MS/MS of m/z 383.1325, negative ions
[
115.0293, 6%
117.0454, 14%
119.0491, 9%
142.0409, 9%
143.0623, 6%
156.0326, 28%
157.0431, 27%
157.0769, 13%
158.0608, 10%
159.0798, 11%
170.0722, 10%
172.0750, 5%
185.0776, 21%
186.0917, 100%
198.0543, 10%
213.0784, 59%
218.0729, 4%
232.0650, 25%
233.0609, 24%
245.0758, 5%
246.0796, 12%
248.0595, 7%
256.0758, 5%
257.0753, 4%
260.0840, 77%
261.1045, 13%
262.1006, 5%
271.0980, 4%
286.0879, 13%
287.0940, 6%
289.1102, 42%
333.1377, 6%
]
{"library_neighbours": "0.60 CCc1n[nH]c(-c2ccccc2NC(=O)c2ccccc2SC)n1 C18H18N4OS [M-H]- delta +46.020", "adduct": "[M-H]-", "candidate_formulas": "C20H18F2N4O2 (0.0 ppm), C10H25ClN10S2 (+1.1 ppm), C23H20N4S (-2.8 ppm), C14H29ClN4O2S2 (-5.9 ppm), C10H24N8O4S2 (+9.3 ppm); 123 CHNOPSFCl formulas within 10 ppm", "formula": "C20H18F2N4O2", "fragments": "333.1377 C19H17N4O2-, 287.0940 C17H11N4O-, 213.0784 C11H9N4O-, 186.0917 C12H12NO-, 170.0722 C10H8N3-, 157.0769 C10H9N2-, 142.0409 C8H4N3-, 119.0491 C8H7O-", "groups": "amide, benzene ring", "smiles": "CCc1n[nH]c(-c2ccccc2NC(=O)c2ccc(OC3CC3(F)F)cc2)n1", "instrument": "Bruker timsTOF Pro 2", "collision_energy": "60 eV", "ccs": "196.2"}
